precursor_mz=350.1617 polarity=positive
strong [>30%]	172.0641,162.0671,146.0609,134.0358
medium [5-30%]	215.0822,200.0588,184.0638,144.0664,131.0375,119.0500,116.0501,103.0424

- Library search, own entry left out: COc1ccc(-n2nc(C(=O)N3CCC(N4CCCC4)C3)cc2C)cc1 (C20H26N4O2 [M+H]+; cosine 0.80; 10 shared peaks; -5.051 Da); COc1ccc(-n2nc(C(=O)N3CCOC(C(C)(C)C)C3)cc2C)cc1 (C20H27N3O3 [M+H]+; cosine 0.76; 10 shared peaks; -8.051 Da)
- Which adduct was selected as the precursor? [M+H]+
- Neutral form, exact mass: 349.1539
- Top-ranked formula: C19H19N5O2
- Please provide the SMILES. n1cc(NC(=O)c2cc(C)n(-c3ccc(OC)cc3)n2)cnc1C1CC1
- Instrument: Bruker timsTOF Pro 2
- Which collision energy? 60 eV
- CCS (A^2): 190.2
